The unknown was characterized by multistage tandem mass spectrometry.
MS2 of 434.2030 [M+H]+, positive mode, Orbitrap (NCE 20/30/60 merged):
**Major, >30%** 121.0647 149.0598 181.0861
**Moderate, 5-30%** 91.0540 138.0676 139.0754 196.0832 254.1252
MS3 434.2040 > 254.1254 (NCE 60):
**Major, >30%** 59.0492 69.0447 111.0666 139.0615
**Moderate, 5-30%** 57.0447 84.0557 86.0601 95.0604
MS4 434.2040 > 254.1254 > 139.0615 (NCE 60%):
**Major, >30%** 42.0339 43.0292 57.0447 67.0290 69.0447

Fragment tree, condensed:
C20H28N5O6+ -(C10H12O3)-> C10H16N5O3+
{"formula": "C20H27N5O6", "name": "Sdz mks 492", "smiles": "COCCn1c(NC(CO)c2ccc(OC)c(OC)c2)nc2c1c(=O)n(C)c(=O)n2C"}
